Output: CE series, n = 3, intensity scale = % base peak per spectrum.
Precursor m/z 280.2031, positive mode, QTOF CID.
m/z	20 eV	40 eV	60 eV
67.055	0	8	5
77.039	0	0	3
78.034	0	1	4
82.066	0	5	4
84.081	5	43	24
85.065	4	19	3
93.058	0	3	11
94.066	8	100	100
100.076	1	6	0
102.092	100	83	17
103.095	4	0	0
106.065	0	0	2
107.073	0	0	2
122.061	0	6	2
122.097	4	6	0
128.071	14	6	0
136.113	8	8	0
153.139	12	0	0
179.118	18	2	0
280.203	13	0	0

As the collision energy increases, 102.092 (C5H12NO+) gives way to 94.066 (C6H8N+) as the dominant ion.
Identify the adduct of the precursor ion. [M+H]+
Note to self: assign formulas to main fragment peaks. 179.118 C10H15N2O+, 153.139 C9H17N2+, 128.071 C6H10NO2+, 102.092 C5H12NO+, 94.066 C6H8N+, 93.058 C6H7N+, 85.065 C5H9O+, 84.081 C5H10N+
Which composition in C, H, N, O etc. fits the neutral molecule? C15H25N3O2
Propose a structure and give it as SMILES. CC(CCc1cccn1C)NC(=O)N1CCCC1CO
